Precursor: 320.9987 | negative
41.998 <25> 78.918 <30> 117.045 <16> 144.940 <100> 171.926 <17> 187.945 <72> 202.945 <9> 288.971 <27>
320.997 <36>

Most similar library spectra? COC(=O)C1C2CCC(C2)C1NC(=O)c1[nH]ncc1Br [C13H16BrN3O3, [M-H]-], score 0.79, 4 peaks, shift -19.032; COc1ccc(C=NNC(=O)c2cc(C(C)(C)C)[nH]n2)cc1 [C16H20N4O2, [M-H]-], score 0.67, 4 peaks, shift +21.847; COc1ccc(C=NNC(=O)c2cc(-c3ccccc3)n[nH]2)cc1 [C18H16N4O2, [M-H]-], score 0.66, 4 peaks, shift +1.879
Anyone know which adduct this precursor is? [M-H]-
Deduce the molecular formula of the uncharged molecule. C12H11BrN4O2
Which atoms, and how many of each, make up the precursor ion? C12H10BrN4O2-
Annotated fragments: 288.971 C11H6BrN4O-, 187.945 C4H3BrN3O-, 171.926 C4HBrN2O-, 144.940 C3H2BrN2-, 117.045 C7H5N2-, 78.918 Br-, 41.998 CNO-
Best-matching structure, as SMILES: c1ccc(C=NNC(=O)c2[nH]ncc2Br)c(OC)c1
Title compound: 4-bromo-N'-(2-methoxybenzylidene)-1H-pyrazole-5-carbohydrazide
Instrument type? Orbitrap ID-X
Which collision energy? NCE 20%
